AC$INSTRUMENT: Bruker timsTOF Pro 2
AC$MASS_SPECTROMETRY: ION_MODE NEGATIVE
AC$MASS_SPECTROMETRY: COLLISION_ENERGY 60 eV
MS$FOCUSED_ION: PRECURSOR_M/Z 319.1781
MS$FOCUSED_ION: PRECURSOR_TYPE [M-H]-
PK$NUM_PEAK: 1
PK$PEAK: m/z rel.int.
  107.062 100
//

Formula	C16H24N4O3
Smiles	Cc1ccc(NC(=O)CCNC(=O)N2CC(C)OC(C)C2)nc1
Name	3-[(2,6-dimethylmorpholine-4-carbonyl)amino]-N-(5-methylpyridin-2-yl)propanamide
